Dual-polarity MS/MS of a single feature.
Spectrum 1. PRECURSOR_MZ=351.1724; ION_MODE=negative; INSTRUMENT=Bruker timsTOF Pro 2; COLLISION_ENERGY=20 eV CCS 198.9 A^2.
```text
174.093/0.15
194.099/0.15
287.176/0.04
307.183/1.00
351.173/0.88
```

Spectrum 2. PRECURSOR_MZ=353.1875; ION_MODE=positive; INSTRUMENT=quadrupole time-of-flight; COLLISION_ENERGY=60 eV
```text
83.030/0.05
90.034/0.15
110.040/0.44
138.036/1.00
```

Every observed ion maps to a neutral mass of 352.1797 from 351.1724 as [M-H]-; 352.1802 from 353.1875 as [M+H]+.
FORMULA: C18H25FN2O4
FRAGMENTS: from the [M-H]- precursor, 307.183 C17H24FN2O2-; 287.176 C17H23N2O2-; 194.099 C11H13FNO-; 174.093 C11H12NO-
NAME: (2S,3S)-2-{[3-fluoro-4-(3-methylbutanamido)phenyl]formamido}-3-methylpentanoic acid
SMILES: CCC(C)C(NC(=O)c1ccc(NC(=O)CC(C)C)c(F)c1)C(=O)O
